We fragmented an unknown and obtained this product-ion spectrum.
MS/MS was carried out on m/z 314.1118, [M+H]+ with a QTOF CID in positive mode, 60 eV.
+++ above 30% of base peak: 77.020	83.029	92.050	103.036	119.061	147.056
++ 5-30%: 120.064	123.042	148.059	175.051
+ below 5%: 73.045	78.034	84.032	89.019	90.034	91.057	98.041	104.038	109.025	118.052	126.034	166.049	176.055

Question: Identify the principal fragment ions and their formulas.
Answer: 147.056 C8H7N2O+; 119.061 C7H7N2+; 103.036 C5H5F2+; 83.029 C5H4F+; 77.020 C3H3F2+
Question: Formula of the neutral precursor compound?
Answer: C14H14F3N3O2
Question: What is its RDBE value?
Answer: 8
Question: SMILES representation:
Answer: Cn1c(=O)[nH]c2ccc(C(=O)N3CCC(C(F)(F)F)C3)cc21
